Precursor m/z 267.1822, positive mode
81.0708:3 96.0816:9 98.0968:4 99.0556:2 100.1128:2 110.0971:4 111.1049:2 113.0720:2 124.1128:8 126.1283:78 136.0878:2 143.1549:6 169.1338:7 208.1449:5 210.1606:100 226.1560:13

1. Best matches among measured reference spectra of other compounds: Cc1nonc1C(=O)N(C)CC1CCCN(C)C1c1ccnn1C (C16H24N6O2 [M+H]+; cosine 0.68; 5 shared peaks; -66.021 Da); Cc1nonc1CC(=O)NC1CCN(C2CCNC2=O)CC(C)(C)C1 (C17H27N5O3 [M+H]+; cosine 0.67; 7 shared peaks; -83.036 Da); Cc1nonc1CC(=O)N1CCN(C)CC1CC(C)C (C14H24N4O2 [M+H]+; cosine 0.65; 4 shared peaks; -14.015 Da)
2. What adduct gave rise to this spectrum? [M+H]+
3. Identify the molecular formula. C13H22N4O2
4. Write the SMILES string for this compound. CCN1CC(NC(=O)Cc2nonc2C)C(C)(C)C1
5. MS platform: Bruker timsTOF Pro 2
6. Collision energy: 40 eV
7. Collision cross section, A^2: 163.9
